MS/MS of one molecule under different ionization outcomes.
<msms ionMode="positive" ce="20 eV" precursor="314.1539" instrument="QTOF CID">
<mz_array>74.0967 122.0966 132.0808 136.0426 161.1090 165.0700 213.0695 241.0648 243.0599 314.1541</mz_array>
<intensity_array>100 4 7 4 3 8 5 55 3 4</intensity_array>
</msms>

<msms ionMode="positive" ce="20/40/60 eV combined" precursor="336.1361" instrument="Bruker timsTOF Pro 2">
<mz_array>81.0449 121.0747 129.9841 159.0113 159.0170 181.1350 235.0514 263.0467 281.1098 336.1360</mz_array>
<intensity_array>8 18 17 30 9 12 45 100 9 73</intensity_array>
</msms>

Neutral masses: 313.1466 from 314.1539 as [M+H]+, 313.1469 from 336.1361 as [M+Na]+.
Q: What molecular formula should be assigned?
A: C14H23N3O3S
Q: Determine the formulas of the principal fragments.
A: from the [M+Na]+ precursor, 263.0467 C10H12N2NaO3S+, 235.0514 C9H12N2NaO2S+
Q: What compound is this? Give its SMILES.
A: CCc1cccc(NC(=O)CNS(=O)(=O)N(CC)CC)c1
